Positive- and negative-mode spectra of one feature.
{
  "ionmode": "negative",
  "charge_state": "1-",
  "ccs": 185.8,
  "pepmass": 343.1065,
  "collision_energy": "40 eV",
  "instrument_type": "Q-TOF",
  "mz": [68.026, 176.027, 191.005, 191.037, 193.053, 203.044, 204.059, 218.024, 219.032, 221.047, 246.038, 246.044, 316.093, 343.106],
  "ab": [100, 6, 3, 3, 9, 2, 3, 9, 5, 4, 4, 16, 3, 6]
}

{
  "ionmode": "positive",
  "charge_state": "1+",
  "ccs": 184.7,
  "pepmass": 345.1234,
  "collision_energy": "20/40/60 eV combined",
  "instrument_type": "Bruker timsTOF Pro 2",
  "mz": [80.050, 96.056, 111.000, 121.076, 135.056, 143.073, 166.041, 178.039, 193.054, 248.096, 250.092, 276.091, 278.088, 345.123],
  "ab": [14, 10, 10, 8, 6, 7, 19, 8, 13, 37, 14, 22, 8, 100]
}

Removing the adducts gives 344.1138 from 343.1065 as [M-H]-, 344.1161 from 345.1234 as [M+H]+.
Question: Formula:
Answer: C16H17ClN6O
Question: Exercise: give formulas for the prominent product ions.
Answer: from the [M-H]- precursor, 246.044 C12H9ClN3O-, 219.032 C11H8ClN2O-, 193.053 C10H10ClN2-, 176.027 C10H7ClN-, 68.026 C2H2N3-
Question: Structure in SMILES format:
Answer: CCc1c(NC(=O)C(C)n2cncn2)cnn1-c1cccc(Cl)c1
